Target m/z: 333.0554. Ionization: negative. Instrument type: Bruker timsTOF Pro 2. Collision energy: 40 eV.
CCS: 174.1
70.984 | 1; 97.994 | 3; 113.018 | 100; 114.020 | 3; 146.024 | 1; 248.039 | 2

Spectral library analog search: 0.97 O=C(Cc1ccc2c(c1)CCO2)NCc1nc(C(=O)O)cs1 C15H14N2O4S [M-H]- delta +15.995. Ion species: [M-H]-. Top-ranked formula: C15H14N2O5S. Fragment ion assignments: 113.018 C4H5N2S-. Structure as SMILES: O=C(Cc1ccc2c(c1)OCCO2)NCc1nc(C(=O)O)cs1.
